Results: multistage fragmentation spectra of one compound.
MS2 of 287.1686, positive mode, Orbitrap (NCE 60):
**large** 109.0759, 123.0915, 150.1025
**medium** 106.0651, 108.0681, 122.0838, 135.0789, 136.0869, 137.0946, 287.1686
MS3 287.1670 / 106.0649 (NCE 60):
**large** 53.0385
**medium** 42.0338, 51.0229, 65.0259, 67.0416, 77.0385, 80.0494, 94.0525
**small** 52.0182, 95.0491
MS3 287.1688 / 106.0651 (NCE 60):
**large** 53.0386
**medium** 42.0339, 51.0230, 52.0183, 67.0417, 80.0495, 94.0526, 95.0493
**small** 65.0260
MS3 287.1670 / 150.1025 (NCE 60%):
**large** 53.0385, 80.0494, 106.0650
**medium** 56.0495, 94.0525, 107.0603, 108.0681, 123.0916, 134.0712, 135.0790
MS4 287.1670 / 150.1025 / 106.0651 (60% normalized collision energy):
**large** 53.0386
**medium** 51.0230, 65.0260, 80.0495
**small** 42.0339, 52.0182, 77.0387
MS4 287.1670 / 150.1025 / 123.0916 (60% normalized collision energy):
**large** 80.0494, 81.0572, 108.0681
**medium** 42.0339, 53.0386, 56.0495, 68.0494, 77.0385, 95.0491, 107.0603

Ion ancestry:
C13H21F2N4O+, minus C5H9F2NO gives C8H12N3+, minus CH4N2 gives C7H8N+
C13H21F2N4O+, minus C5H9F2NO gives C8H12N3+, minus CHN gives C7H11N2+
Q: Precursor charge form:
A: [M+H]+
Q: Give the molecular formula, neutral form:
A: C13H20F2N4O
Q: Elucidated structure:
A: CCc1cc(N2CCN(CC(F)(F)CO)CC2)ncn1
